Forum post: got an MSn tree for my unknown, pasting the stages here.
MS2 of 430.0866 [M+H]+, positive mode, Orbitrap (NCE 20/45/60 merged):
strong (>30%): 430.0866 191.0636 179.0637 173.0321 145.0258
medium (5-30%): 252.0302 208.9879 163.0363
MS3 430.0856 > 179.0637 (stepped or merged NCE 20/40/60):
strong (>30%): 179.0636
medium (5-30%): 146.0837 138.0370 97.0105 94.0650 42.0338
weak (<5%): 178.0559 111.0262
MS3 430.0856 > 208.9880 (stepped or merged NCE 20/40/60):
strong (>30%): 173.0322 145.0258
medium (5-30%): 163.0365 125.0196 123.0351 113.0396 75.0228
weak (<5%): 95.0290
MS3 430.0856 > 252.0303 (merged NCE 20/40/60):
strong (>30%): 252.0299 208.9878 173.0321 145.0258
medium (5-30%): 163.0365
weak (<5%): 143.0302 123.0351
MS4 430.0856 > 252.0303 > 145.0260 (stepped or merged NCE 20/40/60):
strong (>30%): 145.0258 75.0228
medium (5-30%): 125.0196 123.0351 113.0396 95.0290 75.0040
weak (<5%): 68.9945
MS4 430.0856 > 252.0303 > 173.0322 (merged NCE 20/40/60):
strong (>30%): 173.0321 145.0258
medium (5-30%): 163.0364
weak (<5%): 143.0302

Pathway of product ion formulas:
C18H19F3N3O2S2+ -(C9H8F3NO2S)-> C9H11N2S+
C18H19F3N3O2S2+ -(C11H15N3S)-> C7H4F3O2S+
C18H19F3N3O2S2+ -(C9H10N2S)-> C9H9F3NO2S+ -(C2H5NO2S)-> C7H4F3+
FORMULA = C18H18F3N3O2S2
SMILES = Cc1nn(CCNS(=O)(=O)c2cccc(C(F)(F)F)c2)c(C)c1-c1ccsc1
